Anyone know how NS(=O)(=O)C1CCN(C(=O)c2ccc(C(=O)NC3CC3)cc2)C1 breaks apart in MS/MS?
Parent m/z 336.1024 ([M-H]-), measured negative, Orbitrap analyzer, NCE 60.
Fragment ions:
MAJOR (30-100%)	61.9704 [NOS-] 79.9811 [H2NO2S-]
MODERATE (5-30%)	63.9623 [O2S-]
MINOR (0-5%)	78.9733 [HNO2S-]
